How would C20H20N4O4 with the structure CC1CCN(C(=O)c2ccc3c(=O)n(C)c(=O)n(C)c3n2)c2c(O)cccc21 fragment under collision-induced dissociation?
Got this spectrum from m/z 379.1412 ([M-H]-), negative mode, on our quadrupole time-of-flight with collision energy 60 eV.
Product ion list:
105.046 <29>
106.030 <19> C6H4NO-
131.026 <22>
132.033 <16>
133.041 <100>
158.061 <40> C10H8NO-
163.051 <38>
174.031 <56> C8H4N3O2-
186.093 <50>
190.062 <19> C9H8N3O2-
205.074 <49> C9H9N4O2-
206.057 <43> C9H8N3O3-
209.072 <19>
281.105 <27> C15H13N4O2-
323.115 <16> C17H15N4O3-
335.117 <21> C18H15N4O3-
Collision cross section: 185.3
